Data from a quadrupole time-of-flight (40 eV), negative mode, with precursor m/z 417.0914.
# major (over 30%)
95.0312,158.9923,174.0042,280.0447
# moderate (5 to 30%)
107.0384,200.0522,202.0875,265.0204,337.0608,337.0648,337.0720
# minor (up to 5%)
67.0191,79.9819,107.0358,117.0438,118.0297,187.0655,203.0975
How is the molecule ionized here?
[M-H]-
Chemical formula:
C20H19FN2O5S
Notes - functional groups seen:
amide, methoxy, aniline nitrogen, sulfonamide, benzene ring, furan, aryl fluoride
Suggested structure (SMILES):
COc1ccccc1N(CC(=O)NCc1ccco1)S(=O)(=O)c1ccc(F)cc1
